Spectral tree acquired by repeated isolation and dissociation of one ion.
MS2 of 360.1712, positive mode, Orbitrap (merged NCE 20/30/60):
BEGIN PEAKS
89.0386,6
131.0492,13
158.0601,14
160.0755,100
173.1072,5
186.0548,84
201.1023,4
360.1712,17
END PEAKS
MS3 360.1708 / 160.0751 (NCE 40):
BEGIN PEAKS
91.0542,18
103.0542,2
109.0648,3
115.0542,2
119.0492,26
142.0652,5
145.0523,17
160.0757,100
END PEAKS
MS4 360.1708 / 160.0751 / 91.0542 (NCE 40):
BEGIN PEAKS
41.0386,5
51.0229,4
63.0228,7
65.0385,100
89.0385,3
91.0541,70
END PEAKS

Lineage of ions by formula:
C22H22N3O2+, minus C12H12N2O gives C10H10NO+
Precursor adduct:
[M+H]+
Composition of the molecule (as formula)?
C22H21N3O2
SMILES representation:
CC(C)n1ccc2c(NC(=O)c3cn(C)c(=O)c4ccccc34)cccc21
